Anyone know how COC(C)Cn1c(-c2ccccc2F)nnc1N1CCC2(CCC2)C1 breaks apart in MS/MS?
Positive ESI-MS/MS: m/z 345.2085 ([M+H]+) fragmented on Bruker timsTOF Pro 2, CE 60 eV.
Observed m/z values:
-----
73.0647 [33] = C4H9O+
122.0394 [17]
162.0465 [29] = C8H5FN3+
179.0729 [13]
189.0578 [15] = C9H6FN4+
191.0732 [100] = C9H8FN4+
243.1039 [16] = C13H12FN4+
245.1196 [36] = C13H14FN4+
-----
Collision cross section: 179.9
